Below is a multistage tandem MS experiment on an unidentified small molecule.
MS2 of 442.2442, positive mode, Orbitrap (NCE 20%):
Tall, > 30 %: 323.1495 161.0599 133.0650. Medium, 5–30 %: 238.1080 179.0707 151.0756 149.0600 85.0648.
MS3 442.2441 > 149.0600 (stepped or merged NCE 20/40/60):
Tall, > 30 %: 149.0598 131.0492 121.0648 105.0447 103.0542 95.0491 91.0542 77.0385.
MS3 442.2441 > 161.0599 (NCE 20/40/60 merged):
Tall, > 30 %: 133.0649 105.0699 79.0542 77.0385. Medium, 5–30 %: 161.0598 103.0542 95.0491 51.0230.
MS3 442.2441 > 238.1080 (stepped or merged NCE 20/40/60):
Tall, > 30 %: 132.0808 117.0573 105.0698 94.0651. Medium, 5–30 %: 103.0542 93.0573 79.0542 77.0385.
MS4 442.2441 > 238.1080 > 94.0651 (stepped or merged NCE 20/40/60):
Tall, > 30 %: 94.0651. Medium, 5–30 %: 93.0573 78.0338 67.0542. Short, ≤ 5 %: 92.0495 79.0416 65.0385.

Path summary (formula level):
C22H36NO8+ -(C13H27NO6)-> C9H9O2+
C22H36NO8+ -(C12H27NO6)-> C10H9O2+
adduct: [M+NH4]+
formula: C22H32O8
class: Prenol lipids / Monoterpenoids
smiles: CC(=O)OC1CC2C(COC(=O)CC(C)C)=COC(OC(=O)CC(C)C)C2C12CO2
name: Didrovaltrate
main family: Caprifoliaceae
